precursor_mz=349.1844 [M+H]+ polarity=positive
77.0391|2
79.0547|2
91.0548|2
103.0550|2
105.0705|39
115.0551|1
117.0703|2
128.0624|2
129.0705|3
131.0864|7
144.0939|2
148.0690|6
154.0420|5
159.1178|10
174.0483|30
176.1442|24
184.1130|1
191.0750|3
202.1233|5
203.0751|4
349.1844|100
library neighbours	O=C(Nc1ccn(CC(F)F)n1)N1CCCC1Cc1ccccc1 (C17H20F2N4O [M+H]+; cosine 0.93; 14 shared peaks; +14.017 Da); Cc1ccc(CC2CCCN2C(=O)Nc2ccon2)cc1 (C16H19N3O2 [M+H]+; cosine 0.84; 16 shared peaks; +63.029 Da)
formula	C18H22F2N4O
fragments	174.0483 C6H6F2N3O+; 154.0420 C6H5FN3O+; 148.0690 C5H8F2N3+
smiles	Cc1ccccc1CC1CCCN1C(=O)Nc1ccn(CC(F)F)n1
instrument	Bruker timsTOF Pro 2
collision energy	20/40/60 eV combined
ccs	175.9
